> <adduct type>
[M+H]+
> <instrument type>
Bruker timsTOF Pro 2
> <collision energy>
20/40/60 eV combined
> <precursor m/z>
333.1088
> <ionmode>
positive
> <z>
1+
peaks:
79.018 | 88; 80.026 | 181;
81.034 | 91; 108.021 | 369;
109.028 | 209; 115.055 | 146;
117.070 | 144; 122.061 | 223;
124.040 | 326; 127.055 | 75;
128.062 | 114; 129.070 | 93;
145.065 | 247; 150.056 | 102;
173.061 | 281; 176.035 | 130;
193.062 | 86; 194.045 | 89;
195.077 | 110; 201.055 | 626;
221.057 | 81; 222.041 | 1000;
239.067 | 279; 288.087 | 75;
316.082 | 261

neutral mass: 332.1008
formula: C16H16N2O6
groups: carboxylic acid, amide, benzene ring, furan
smiles: NC(=O)CC(NC(=O)c1ccc(COc2ccccc2)o1)C(=O)O
